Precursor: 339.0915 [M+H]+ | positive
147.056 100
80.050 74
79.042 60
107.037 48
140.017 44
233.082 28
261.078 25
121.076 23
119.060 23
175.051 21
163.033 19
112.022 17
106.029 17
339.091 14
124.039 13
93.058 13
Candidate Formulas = C10H19F4N2O2PS (+0.4 ppm), C17H14N4O2S (+1.4 ppm), C11H20Cl2N6S (-1.5 ppm), C10H11FN10OS (+6.0 ppm); 104 CHNOPSFCl formulas within 10 ppm
Formula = C17H14N4O2S
Precursor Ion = C17H15N4O2S+
Fragments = 261.078 C15H9N4O+, 233.082 C14H9N4+, 175.051 C9H7N2O2+, 147.056 C8H7N2O+, 121.076 C7H9N2+, 119.060 C7H7N2+, 80.050 C5H6N+, 79.042 C5H5N+
Smiles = N#Cc1ccc(NC(=O)C2CSCN2C(=O)c2ccncc2)cc1
Instrument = Bruker timsTOF Pro 2
Collision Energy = 40 eV
Ccs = 188.3
